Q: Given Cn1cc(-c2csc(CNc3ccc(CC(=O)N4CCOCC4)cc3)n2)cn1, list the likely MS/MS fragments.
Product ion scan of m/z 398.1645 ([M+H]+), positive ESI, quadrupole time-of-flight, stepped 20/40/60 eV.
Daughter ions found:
  m/z (Th)       Int.
---------------------
   88.0764       0.03
  110.0064       0.02
  111.0142       0.03
  137.0179       0.02
  138.0254       1.00
  166.0440       0.08
  178.0440       0.83
  233.1290       0.02
  283.1018       0.28
  311.0969       0.11
  398.1651       0.62
CCS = 191.7
